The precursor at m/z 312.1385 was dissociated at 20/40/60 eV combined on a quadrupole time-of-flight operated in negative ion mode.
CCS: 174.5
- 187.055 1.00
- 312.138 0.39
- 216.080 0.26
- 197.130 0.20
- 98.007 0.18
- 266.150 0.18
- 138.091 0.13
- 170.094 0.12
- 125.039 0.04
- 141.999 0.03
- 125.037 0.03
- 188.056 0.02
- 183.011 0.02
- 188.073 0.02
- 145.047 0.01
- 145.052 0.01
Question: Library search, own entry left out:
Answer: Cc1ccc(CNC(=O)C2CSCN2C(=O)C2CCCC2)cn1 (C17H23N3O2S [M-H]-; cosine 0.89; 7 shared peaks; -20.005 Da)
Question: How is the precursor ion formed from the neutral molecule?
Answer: [M-H]-
Question: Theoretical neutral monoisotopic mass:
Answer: 313.1460
Question: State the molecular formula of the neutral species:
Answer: C14H23N3O3S
Question: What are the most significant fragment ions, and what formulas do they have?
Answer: 266.150 C13H20N3O3-; 216.080 C8H14N3O2S-; 197.130 C10H17N2O2-; 187.055 C7H11N2O2S-; 98.007 C4H4NS-
Question: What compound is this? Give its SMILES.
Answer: CN(C)C(=O)CNC(=O)C1CSCN1C(=O)C1CCCC1
Question: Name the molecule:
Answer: 2-[(3-cyclopentanecarbonyl-1,3-thiazolidin-4-yl)formamido]-N,N-dimethylacetamide
